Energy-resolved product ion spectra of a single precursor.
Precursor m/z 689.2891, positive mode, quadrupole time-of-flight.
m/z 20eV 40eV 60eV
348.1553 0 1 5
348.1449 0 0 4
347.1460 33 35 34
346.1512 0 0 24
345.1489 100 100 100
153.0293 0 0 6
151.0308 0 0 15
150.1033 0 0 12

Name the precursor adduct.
[2M+H]+
Fragment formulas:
151.0308 C9H8Cl+; 150.1033 C8H12N3+
Deduce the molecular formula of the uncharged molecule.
C18H21ClN4O
What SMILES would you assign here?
O=C(NCc1nnc2n1CCCCC2)C1(c2cccc(Cl)c2)CC1
